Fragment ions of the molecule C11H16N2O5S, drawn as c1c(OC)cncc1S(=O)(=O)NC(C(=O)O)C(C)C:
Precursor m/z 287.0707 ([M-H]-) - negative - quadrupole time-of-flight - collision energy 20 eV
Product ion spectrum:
Intense	172.008,187.018,287.071
Moderate	108.045
